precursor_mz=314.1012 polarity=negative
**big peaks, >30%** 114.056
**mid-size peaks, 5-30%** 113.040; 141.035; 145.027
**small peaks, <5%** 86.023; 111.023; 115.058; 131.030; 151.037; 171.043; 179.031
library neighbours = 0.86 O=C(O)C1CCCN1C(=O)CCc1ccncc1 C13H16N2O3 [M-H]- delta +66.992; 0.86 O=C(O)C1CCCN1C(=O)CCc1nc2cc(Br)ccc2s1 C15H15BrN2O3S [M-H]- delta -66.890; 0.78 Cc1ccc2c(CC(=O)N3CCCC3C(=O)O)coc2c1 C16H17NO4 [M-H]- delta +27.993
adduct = [M-H]-
formula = C15H16F3NO3
rdbe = 7
smiles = O=C(O)C1CCCN1C(=O)CCc1ccc(C(F)(F)F)cc1
instrument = Bruker timsTOF Pro 2
collision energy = 60 eV
ccs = 170.9
